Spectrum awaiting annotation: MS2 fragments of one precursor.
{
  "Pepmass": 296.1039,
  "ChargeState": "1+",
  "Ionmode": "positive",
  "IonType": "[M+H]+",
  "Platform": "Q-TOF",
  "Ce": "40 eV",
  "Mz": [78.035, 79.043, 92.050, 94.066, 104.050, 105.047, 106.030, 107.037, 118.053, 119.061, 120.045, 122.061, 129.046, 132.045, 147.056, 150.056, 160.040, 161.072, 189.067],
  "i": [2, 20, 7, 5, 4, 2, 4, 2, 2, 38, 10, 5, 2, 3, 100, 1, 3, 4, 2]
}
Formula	C16H13N3O3
Smiles	Cc1cccc(O)c1NC(=O)c1cc(-c2ccncc2)on1
